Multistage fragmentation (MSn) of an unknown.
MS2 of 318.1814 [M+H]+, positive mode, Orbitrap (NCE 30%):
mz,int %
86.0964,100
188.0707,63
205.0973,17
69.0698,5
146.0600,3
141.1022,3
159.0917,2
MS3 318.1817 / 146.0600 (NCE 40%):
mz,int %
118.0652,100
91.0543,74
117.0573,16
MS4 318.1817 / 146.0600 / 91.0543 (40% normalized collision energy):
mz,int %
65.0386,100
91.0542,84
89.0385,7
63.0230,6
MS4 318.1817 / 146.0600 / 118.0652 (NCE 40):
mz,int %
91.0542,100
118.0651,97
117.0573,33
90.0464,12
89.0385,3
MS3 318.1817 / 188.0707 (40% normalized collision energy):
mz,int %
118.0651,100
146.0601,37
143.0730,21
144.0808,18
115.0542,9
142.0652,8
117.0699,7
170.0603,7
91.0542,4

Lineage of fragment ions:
C17H24N3O3+, minus C8H16N2O2 gives C9H8NO+, minus C2HNO gives C7H7+
C17H24N3O3+, minus C8H16N2O2 gives C9H8NO+, minus CO gives C8H8N+
C17H24N3O3+, minus C6H14N2O gives C11H10NO2+
Formula: C17H23N3O3
Name: isoleucyltryptophan
Smiles: CCC(C)C(N)C(=O)NC(Cc1c[nH]c2ccccc12)C(=O)O
